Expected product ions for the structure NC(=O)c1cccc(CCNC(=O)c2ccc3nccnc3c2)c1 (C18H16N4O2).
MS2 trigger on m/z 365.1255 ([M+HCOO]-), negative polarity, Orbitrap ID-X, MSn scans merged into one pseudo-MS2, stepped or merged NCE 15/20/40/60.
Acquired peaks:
FAINT [below 5%]: [147.0560, 185.0595 [C10H7N3O-]]
MODERATE [5-30%]: [129.0459 [C8H5N2-], 189.0669 [C10H9N2O2-]]
INTENSE [above 30% of base peak]: [319.1201 [C18H15N4O2-], 134.0612 [C8H8NO-], 44.9978, 41.9983 [CNO-]]
